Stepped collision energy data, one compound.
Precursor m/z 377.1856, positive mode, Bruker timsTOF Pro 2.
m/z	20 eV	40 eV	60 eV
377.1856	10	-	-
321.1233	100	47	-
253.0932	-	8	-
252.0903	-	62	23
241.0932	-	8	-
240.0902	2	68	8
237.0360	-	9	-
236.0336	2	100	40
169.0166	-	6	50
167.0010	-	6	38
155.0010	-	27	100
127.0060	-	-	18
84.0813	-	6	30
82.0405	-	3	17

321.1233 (C14H18ClN6O+) rules the low-energy spectrum, and 155.0010 (C6H4ClN2O+) rules the high-energy one.
adduct: [M+H]+
fragments: 321.1233 C14H18ClN6O+, 252.0903 C12H15ClN3O+, 240.0902 C11H15ClN3O+, 236.0336 C9H7ClN5O+, 169.0166 C7H6ClN2O+, 167.0010 C7H4ClN2O+, 155.0010 C6H4ClN2O+, 127.0060 C5H4ClN2+
formula: C18H25ClN6O
smiles: CC(C)(C)n1ncnc1CNc1ncc(C(=O)N2CCCCC2)cc1Cl
